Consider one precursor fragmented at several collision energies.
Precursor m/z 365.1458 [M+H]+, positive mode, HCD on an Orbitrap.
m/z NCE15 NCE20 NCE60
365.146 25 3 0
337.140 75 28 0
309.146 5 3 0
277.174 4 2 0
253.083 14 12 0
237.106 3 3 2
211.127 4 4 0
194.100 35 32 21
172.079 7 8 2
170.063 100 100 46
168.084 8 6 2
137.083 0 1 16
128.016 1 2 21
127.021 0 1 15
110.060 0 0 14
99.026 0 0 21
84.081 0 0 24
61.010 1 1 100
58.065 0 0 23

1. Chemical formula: C17H24N4OS2
2. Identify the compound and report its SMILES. CCCc1nnsc1C(=O)NCCN1CCC(c2cccs2)CC1
